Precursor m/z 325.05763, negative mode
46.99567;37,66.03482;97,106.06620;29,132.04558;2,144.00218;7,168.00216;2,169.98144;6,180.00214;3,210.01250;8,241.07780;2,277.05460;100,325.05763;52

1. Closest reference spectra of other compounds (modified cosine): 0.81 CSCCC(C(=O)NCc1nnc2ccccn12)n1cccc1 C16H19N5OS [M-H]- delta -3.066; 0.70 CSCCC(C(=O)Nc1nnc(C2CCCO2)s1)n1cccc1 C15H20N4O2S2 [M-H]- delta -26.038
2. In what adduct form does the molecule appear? [M-H]-
3. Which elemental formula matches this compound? C15H16ClFN2OS
4. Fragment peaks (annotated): 277.05460 C14H11ClFN2O-; 210.01250 C10H6ClFNO-; 106.06620 C7H8N-; 66.03482 C4H4N-; 46.99567 CH3S-
5. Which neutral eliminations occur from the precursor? CH4S (methanethiol) to 277.05460
6. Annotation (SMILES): CSCCC(C(=O)Nc1ccc(F)c(Cl)c1)n1cccc1
7. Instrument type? Orbitrap ID-X, MSn scans merged into one pseudo-MS2
8. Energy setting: NCE 20/30/40/60 merged
